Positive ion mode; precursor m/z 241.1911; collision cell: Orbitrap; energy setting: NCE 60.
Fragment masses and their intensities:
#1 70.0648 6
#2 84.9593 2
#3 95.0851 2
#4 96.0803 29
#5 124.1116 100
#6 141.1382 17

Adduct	[M+H]+
Formula	C13H24N2O2
Smiles	CC(C)(C)OC(=O)N1CCCC12CCCNC2
